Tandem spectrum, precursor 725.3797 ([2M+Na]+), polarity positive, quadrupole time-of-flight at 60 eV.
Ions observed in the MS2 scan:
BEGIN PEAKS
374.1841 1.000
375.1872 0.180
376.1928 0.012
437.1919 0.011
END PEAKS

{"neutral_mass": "351.1947", "formula": "C21H25N3O2", "fragments": "374.1841 C21H25N3NaO2+"}
